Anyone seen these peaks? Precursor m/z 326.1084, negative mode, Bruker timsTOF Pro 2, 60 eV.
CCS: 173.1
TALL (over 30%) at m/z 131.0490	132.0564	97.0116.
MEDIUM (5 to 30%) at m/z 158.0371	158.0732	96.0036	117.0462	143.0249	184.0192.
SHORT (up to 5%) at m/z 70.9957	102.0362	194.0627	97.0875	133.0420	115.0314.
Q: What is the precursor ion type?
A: [M-H]-
Q: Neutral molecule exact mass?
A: 327.1154
Q: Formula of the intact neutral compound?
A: C16H17N5OS
Q: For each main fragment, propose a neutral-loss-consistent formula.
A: 158.0732 C9H8N3-, 97.0116 C5H5S-, 96.0036 C5H4S-
Q: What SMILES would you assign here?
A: Cc1ccsc1C(=O)Nc1ccccc1-c1nnnn1C(C)C
Q: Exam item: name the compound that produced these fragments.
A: 3-methyl-N-{2-[1-(propan-2-yl)-1H-1,2,3,4-tetrazol-5-yl]phenyl}thiophene-2-carboxamide
